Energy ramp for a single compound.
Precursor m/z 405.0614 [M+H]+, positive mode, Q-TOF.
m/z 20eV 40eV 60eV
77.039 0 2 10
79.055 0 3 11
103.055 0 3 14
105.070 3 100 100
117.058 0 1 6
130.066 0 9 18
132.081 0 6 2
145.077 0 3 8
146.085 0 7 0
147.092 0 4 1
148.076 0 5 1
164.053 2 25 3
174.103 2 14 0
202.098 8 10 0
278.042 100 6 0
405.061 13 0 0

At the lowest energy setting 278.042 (C12H12N3OS2+) is the base peak; at the highest, 105.070 (C8H9+) is.
Can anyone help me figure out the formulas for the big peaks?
278.042 C12H12N3OS2+; 105.070 C8H9+; 103.055 C8H7+; 79.055 C6H7+; 77.039 C6H5+
Suggest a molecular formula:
C18H17ClN4OS2
Output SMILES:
O=C(CSc1nnc(NCCc2ccccc2)s1)Nc1ccccc1Cl
